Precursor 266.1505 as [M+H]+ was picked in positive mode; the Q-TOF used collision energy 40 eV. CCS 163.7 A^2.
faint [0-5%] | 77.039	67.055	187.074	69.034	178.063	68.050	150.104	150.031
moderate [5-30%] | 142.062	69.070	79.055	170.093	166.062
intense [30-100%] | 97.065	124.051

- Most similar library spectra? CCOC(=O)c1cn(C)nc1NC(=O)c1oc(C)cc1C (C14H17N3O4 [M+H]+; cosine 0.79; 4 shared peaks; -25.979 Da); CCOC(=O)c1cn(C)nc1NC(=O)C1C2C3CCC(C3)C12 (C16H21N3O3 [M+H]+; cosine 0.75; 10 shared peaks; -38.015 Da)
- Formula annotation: C13H19N3O3
- Fragment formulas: 142.062 C5H8N3O2+; 124.051 C5H6N3O+; 97.065 C6H9O+
- Groups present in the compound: ester; amide; pyrazole
- What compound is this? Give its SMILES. CCOC(=O)c1cn(C)nc1NC(=O)C1CC1(C)C
- Which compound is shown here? ethyl 3-(2,2-dimethylcyclopropaneamido)-1-methyl-1H-pyrazole-4-carboxylate
